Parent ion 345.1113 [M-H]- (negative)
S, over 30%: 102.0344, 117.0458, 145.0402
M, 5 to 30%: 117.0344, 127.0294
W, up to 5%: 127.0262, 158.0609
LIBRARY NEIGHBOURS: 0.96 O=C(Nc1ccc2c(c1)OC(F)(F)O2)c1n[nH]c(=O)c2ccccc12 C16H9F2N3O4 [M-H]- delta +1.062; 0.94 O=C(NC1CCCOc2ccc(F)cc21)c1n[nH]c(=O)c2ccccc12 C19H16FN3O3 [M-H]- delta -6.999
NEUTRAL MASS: 346.1178
FORMULA: C18H14N6O2
GROUPS: amide, benzene ring
SMILES: Cn1cnnc1-c1cccc(NC(=O)c2n[nH]c(=O)c3ccccc23)c1
INSTRUMENT: Bruker timsTOF Pro 2
COLLISION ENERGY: 60 eV
CCS: 187.9
